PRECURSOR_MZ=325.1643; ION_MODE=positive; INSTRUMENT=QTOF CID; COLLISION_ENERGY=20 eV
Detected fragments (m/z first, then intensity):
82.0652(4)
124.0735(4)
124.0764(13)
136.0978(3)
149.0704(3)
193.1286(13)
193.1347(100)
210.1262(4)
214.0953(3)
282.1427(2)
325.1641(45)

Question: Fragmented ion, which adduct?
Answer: [M+Na]+
Question: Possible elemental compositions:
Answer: C9H22N10S (+0.4 ppm), C11H25F3N4S (-0.4 ppm), C16H22N4O2 (+2.7 ppm), C15H27ClN2O2 (-3.4 ppm), C13H26ClF3N2 (+4.7 ppm); 16 CHNOPSFCl formulas within 10 ppm
Question: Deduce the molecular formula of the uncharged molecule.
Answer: C16H22N4O2
Question: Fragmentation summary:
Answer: 193.1347 C11H17N2O+, 124.0764 C7H10NO+, 82.0652 C5H8N+
Question: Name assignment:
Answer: 5-cyclopropyl-3-(1-{[5-(propan-2-yl)-1,3-oxazol-2-yl]methyl}pyrrolidin-2-yl)-1,2,4-oxadiazole
Question: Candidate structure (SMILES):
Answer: CC(C)c1cnc(CN2CCCC2c2noc(C3CC3)n2)o1
